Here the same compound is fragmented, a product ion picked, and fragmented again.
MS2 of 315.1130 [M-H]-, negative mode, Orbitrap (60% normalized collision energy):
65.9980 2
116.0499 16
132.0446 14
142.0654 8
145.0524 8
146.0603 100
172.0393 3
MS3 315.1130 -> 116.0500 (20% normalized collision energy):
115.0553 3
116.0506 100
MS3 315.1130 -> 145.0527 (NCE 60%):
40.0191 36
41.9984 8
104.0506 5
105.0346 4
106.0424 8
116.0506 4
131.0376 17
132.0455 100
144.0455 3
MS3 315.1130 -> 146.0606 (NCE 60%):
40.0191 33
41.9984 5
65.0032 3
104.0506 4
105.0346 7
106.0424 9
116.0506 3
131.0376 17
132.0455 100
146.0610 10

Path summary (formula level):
C20H15N2O2- -(C12H9NO2)-> C8H6N-
C20H15N2O2- -(C11H8NO)-> C9H7NO-
C20H15N2O2- -(C11H7NO)-> C9H8NO-
Question: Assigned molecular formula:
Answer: C20H16N2O2
Question: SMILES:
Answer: c1cccc2ccc(NC(=O)Cc3noc4ccc(C)cc34)cc12
